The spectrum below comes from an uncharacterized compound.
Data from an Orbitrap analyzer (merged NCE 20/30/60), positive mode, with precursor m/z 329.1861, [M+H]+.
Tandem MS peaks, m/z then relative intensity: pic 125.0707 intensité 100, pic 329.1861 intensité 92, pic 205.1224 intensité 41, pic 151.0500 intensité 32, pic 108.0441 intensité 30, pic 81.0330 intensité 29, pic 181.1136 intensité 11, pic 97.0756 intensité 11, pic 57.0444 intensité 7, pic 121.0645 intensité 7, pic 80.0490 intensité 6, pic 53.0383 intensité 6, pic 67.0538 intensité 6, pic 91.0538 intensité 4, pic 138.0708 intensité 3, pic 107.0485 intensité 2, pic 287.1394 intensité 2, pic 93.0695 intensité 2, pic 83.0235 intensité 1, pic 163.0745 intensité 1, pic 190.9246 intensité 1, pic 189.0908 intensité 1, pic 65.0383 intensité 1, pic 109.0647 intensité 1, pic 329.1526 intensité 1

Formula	C19H24N2O3
Smiles	CC(=NNC(=O)c1cc(C(C)C)cc(C(C)C)c1O)c1ccco1
